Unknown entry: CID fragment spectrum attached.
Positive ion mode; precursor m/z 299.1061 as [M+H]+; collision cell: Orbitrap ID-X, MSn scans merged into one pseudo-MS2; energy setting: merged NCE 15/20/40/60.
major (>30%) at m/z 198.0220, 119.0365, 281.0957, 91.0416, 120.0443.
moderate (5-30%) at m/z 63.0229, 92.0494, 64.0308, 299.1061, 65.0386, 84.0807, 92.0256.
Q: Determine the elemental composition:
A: C13H18N2O4S
Q: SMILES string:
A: CS(=O)(=O)Nc1ccc(C(=O)NCC2(O)CCC2)cc1
